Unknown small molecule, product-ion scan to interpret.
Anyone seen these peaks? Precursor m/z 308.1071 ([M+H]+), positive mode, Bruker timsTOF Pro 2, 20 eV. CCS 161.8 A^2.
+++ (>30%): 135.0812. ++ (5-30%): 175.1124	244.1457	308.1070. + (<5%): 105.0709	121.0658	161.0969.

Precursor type [M+H]+; M(neutral) = 308.1071 - 1.0073 = 307.0998 Da.
Considering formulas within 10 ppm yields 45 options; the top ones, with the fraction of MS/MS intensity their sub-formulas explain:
C11H18FN3O4S -1.2 ppm, 100%
C14H17N3O3S +2.5 ppm, 100%
C12H22NO4PS -2.9 ppm, 100%
C8H19F2N3O5S -5.0 ppm, 100%
C8H18N7O2PS +5.8 ppm, 100%
Tied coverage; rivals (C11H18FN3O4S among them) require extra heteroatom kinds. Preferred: C14H17N3O3S, +2.5 ppm, RDBE 8.
Major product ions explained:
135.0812 C9H11O+, loss of C5H7N3O2S
105.0709 C8H9+, loss of C6H9N3O3S
Rough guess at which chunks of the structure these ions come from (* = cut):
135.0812 *CCc1ccc(OC)cc1
105.0709 *CCc1ccc(*)cc1
Result: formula C14H17N3O3S, SMILES COc1ccc(CCS(=O)(=O)c2nncn2C2CC2)cc1
